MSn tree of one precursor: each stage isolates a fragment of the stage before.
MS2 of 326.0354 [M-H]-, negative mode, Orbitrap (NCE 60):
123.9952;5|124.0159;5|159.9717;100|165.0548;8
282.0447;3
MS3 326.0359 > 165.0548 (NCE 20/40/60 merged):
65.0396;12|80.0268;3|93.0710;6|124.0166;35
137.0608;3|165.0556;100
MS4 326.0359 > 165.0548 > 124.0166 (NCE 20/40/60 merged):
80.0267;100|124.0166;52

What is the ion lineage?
C15H14Cl2NO3- -(C6H5Cl2N)-> C9H9O3- -(C3H5)-> C6H4O3-
FORMULA	C15H15Cl2NO3
SMILES	O=C(O)C1C2CCC(C2)C1C(=O)Nc1ccc(Cl)c(Cl)c1
